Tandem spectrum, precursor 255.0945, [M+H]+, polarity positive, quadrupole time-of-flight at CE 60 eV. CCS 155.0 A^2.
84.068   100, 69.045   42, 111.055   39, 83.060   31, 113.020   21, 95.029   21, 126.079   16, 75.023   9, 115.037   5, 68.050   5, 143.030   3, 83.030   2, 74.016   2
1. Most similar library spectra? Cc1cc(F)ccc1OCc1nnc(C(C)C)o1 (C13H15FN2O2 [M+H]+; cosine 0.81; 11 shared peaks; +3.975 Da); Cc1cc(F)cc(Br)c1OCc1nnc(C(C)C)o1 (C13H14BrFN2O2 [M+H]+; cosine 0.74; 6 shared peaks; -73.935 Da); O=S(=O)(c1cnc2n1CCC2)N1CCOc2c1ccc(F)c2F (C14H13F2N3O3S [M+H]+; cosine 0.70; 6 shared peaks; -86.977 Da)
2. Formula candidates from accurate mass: C14H16ClFO (-0.6 ppm), C12H12F2N2O2 (+2.1 ppm), C7H13ClF2N6 (+5.5 ppm), C15H11FN2O (+6.6 ppm); 17 CHNOPSFCl formulas within 10 ppm
3. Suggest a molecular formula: C12H12F2N2O2
4. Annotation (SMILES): CC(C)c1nnc(COc2cc(F)ccc2F)o1
